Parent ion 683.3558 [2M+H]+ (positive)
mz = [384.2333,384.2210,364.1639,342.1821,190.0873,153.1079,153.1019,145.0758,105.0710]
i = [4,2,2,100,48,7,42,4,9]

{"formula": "C19H23N3O3", "fragments": "342.1821 C19H24N3O3+, 190.0873 C11H12NO2+, 153.1019 C8H13N2O+", "rdbe": "10", "smiles": "CC(NCc1noc2c1CCCC2)c1cccc(N2CCOC2=O)c1", "name": "3-[3-(1-{[(4,5,6,7-tetrahydro-1,2-benzoxazol-3-yl)methyl]amino}ethyl)phenyl]-1,3-oxazolidin-2-one", "instrument": "Bruker timsTOF Pro 2", "collision_energy": "20/40/60 eV combined", "ccs": "249.9"}
